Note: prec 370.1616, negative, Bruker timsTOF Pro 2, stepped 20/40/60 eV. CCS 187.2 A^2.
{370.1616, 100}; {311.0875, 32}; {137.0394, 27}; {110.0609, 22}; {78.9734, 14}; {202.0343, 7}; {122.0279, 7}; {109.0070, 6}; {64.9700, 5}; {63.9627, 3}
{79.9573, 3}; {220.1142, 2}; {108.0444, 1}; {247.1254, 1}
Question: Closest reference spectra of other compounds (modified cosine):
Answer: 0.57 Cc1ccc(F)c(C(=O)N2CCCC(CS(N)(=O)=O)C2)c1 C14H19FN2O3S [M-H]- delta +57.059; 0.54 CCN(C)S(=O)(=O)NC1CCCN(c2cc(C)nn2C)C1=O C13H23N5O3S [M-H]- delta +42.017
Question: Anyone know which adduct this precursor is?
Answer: [M-H]-
Question: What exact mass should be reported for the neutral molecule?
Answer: 371.1679
Question: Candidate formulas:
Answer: C17H26FN3O3S (+2.7 ppm), C15H23F2N7S (-4.0 ppm), C19H27ClFNO3 (+6.8 ppm), C16H25F4NO4 (-8.3 ppm); 68 CHNOPSFCl formulas within 10 ppm
Question: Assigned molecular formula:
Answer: C17H26FN3O3S
Question: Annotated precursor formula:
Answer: C17H25FN3O3S-
Question: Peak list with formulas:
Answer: 311.0875 C14H16FN2O3S-, 122.0279 C3H8NO2S-, 110.0609 C6H8NO-, 109.0070 CH5N2O2S-, 78.9734 HNO2S-
Question: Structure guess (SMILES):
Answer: CCN(C)S(=O)(=O)N1CCC(C(=O)NCc2ccc(C)c(F)c2)CC1
Question: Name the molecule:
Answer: 1-[ethyl(methyl)sulfamoyl]-N-[(3-fluoro-4-methylphenyl)methyl]piperidine-4-carboxamide
